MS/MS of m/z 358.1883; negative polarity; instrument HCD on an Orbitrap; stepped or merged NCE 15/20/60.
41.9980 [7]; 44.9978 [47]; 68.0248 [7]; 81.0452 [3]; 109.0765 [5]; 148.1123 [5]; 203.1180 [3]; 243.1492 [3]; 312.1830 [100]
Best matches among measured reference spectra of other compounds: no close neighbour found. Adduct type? [M+HCOO]-. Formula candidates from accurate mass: C13H28FNO6 (+0.1 ppm), C17H23N5O (-0.5 ppm), C17H31NS2 (+1.0 ppm), C9H25ClFN9 (-1.4 ppm), C9H27N7O3S (+1.6 ppm); 9 CHNOPSFCl formulas within 5 ppm. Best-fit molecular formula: C17H23N5O. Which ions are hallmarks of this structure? 41.9980 = cyanate. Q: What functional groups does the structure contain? urea; benzene ring. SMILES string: CC(C)(C)c1ccc(NC(=O)N2CC(Cn3ccnn3)C2)cc1.
